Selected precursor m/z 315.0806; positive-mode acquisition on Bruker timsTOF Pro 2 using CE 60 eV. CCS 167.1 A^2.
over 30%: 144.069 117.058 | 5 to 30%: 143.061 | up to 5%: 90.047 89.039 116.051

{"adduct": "[M+H]+", "neutral_mass": "314.0725", "fragments": "144.069 C9H8N2+; 143.061 C9H7N2+; 90.047 C7H6+", "formula": "C16H14N2O3S", "rdbe": "11", "groups": "methoxy, aniline nitrogen, sulfonamide, benzene ring, pyridine", "smiles": "c1ccc(S(=O)(=O)Nc2cccc3cccnc23)cc1OC"}
